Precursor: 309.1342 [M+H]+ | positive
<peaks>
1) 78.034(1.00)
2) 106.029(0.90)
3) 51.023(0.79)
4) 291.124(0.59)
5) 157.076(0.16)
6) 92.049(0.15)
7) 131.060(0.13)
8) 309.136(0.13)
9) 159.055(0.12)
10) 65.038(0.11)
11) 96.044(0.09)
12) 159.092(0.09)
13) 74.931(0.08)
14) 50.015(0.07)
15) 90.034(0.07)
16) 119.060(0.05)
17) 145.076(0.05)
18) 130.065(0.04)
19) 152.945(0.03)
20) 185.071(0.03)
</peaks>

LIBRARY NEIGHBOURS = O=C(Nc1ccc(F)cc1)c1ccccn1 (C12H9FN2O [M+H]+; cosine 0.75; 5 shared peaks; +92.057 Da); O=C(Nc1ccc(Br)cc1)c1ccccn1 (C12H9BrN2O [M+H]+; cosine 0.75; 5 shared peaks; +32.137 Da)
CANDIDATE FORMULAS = C9H17F5N4O2 (-0.8 ppm), C17H16N4O2 (-1.3 ppm), C12H17ClN8 (+1.5 ppm), C10H21F4N2O2P (-2.4 ppm); 19 CHNOPSFCl formulas within 5 ppm
FORMULA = C17H16N4O2
PRECURSOR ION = C17H17N4O2+
FRAGMENTS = 291.124 C17H15N4O+; 159.092 C10H11N2+; 157.076 C10H9N2+; 145.076 C9H9N2+; 106.029 C6H4NO+; 96.044 C5H6NO+; 90.034 C6H4N+; 78.034 C5H4N+
CLASS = Pyrazoles
NAME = nifenazone
SMILES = Cc1c(NC(=O)c2cccnc2)c(=O)n(-c2ccccc2)n1C
INSTRUMENT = Orbitrap ID-X, MSn scans merged into one pseudo-MS2
COLLISION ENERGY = NCE 20/30/40/60 merged
